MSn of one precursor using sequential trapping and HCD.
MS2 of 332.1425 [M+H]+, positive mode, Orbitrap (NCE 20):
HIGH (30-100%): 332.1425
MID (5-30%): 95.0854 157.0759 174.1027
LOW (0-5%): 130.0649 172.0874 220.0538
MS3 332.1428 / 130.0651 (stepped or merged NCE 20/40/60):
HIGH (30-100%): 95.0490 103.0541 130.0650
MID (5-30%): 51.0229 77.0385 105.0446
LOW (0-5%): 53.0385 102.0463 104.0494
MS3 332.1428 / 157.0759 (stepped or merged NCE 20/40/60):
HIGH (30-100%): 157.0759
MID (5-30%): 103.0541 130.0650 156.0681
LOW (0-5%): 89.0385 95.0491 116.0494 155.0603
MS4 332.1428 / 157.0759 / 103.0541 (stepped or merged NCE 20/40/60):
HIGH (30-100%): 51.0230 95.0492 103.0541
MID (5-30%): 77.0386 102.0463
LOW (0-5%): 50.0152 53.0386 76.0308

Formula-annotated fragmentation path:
C17H22N3O2S+, minus C7H13NO2S gives C10H9N2+, minus C2H2N2 gives C8H7+
1. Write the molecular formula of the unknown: C17H21N3O2S
2. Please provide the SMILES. O=S(=O)(CC1CC2(CC2)C1)NCc1ccccc1-n1ccnc1
